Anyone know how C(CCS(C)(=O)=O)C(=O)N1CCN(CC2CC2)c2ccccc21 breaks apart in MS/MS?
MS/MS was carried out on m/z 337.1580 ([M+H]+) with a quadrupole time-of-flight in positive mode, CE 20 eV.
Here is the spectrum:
STRONG [above 30% of base peak]: 149.0274 [C5H9O3S+]; 189.1394 [C12H17N2+]; 337.1583 [C17H25N2O3S+]
MEDIUM [5-30%]: 121.0323 [C4H9O2S+]; 135.0925 [C8H11N2+]; 188.1316 [C12H16N2+]; 203.1183 [C12H15N2O+]; 283.1113 [C13H19N2O3S+]; 295.1109 [C14H19N2O3S+]
WEAK [below 5%]: 147.0920 [C9H11N2+]; 282.1035 [C13H18N2O3S+]
